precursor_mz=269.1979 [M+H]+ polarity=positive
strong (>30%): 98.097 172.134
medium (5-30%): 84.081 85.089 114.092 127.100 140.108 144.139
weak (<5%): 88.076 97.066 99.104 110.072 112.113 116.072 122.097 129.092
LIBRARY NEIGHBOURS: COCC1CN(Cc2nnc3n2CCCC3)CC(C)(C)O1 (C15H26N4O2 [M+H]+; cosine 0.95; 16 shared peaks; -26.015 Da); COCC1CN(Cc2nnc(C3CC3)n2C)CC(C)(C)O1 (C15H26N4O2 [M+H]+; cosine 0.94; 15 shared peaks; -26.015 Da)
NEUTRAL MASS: 268.1899
FORMULA: C13H24N4O2
GROUPS: methoxy, tertiary amine, morpholine
SMILES: CCn1ncnc1CN1CC(COC)OC(C)(C)C1
NAME: 4-[(1-ethyl-1H-1,2,4-triazol-5-yl)methyl]-6-(methoxymethyl)-2,2-dimethylmorpholine
INSTRUMENT: Bruker timsTOF Pro 2
COLLISION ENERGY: 40 eV
CCS: 163.6
